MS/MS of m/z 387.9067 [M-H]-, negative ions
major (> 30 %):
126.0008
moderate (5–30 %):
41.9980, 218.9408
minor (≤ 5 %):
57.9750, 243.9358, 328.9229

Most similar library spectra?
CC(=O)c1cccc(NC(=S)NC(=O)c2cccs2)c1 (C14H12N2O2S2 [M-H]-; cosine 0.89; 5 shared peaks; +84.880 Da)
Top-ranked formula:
C11H8IN3OS2
Precursor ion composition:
C11H7IN3OS2-
Major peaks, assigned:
218.9408 C5H4IN2-; 126.0008 C5H4NOS-; 41.9980 CNO-
Output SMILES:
O=C(NC(=S)Nc1ccc(I)cn1)c1cccs1
Which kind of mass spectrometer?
Orbitrap ID-X
Collision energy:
20% (normalized)
